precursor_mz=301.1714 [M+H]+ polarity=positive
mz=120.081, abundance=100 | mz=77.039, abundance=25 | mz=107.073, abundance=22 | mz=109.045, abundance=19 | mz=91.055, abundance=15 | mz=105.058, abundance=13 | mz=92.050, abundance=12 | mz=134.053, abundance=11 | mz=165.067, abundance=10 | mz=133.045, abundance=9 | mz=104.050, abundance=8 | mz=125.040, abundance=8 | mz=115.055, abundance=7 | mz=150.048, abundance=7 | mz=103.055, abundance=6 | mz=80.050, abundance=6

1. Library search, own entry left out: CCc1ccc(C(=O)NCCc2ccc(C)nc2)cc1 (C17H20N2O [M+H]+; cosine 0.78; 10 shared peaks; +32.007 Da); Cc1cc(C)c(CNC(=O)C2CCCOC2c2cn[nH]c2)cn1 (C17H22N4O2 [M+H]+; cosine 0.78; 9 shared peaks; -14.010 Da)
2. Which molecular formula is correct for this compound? C18H21FN2O
3. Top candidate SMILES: COc1ccc2c(c1F)CCC2NCc1cnc(C)cc1C
4. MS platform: Bruker timsTOF Pro 2
5. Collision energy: 60 eV
6. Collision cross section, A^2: 164.6
